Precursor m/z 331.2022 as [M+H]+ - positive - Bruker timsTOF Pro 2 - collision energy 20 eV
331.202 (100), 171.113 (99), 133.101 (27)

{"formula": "C19H26N2O3", "fragments": "171.113 C8H15N2O2+; 133.101 C10H13+", "smiles": "Cc1cc(C)c(CC(=O)N2CCC(CN3CCOC3=O)C2)c(C)c1"}
